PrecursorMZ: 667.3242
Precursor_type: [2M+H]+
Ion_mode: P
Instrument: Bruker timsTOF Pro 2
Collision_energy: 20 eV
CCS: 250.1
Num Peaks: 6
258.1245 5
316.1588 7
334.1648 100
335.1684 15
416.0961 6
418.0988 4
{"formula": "C18H23NO5", "fragments": "334.1648 C18H24NO5+"}
